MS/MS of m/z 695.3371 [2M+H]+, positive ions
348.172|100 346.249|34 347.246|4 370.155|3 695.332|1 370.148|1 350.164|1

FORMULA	C18H22FN3O3
INSTRUMENT	Bruker timsTOF Pro 2
COLLISION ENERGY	20 eV
CCS	261.7
